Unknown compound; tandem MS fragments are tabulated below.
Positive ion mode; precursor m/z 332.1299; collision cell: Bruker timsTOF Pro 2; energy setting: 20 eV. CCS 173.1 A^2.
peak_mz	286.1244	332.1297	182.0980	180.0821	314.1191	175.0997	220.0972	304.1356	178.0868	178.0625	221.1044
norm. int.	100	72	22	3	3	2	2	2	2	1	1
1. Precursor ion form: [M+H]+
2. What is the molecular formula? C18H18FNO4
3. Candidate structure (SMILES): O=C(O)C1c2ccccc2OCCN1CCOc1ccccc1F
